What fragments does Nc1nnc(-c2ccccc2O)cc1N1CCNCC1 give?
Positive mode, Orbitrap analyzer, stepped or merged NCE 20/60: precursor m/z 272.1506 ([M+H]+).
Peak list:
272.151 Th / 100
229.109 Th / 24
70.065 Th / 13
159.055 Th / 9
215.093 Th / 9
44.050 Th / 7
171.056 Th / 7
132.044 Th / 6
203.093 Th / 6
213.078 Th / 6
212.082 Th / 5
185.071 Th / 4
